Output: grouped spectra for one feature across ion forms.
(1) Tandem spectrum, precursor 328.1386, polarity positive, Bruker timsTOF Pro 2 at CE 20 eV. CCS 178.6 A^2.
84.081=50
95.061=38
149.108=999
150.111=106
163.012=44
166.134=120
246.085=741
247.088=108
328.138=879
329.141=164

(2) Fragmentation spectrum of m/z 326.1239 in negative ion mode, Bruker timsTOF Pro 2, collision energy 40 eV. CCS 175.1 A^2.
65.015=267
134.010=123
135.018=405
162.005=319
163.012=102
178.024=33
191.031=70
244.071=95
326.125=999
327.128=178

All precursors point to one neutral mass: 327.1313 from 328.1386 as [M+H]+, 327.1312 from 326.1239 as [M-H]-.
1. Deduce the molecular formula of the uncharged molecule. C14H16F3N5O
2. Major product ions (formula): from the [M-H]- precursor, 244.071 C10H9F3N3O-, 178.024 C5H3F3N3O-, 162.005 C5HF3N2O-, 135.018 C4H2F3N2-, 65.015 C3HN2-
3. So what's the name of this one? 2-(1-methyl-1H-pyrazol-4-yl)-1-[3-(trifluoromethyl)-1H-pyrazole-5-carbonyl]piperidine
4. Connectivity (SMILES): O=C(c1cc(C(F)(F)F)n[nH]1)N1CCCCC1c1cnn(C)c1
